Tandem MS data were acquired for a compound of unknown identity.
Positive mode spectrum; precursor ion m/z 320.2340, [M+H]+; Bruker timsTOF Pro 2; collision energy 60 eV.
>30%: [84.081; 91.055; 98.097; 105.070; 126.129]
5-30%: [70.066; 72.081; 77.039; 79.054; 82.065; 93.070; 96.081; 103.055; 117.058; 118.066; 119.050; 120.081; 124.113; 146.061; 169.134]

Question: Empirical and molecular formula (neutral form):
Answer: C18H29N3O2
Question: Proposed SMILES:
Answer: CCCN1CCC(NC(=O)NCc2ccccc2COC)CC1
